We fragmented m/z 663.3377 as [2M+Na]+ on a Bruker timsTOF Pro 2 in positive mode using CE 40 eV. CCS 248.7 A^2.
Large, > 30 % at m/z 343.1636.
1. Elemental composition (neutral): C17H24N2O4
